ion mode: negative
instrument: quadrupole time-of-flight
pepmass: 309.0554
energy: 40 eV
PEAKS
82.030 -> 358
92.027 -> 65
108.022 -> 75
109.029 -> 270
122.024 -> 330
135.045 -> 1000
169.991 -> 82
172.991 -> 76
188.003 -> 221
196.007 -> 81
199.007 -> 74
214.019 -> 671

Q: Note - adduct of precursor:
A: [M-H]-
Q: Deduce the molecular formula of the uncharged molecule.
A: C13H14N2O5S
Q: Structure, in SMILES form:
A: c1ccc2c(c1S(=O)(=O)NCc1ocnc1C)OCCO2
